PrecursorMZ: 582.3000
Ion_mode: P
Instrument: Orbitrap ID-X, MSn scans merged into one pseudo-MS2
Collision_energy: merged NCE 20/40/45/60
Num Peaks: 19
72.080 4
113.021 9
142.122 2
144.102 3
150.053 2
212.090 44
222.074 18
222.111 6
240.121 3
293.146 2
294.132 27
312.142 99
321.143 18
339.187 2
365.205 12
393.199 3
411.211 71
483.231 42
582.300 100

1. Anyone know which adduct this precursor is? [M+Na]+
2. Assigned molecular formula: C26H45N3O10
3. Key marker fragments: 72.080 = valine immonium
4. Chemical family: Organic acids and derivatives > Peptidomimetics > Depsipeptides
5. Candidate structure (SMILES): CC(O)C(=O)NC(C(=O)OC(C(=O)NC(C(=O)OC(C)C(=O)NC(C(=O)O)C(C)C)C(C)C)C(C)C)C(C)C
